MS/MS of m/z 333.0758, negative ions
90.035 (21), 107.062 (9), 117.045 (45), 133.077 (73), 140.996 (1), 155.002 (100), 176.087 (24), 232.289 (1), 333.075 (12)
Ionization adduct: [M-H]-. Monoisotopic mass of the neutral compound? 334.0833. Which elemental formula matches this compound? C15H15ClN4O3. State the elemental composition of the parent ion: C15H14ClN4O3-. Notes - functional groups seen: carboxylic acid; amide; pyridine; piperidine; pyrazole; aryl chloride. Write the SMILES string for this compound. O=C(O)c1cn[nH]c1C1CCCCN1C(=O)c1ccc(Cl)cn1. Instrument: Bruker timsTOF Pro 2. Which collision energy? 40 eV. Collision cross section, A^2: 249.2.
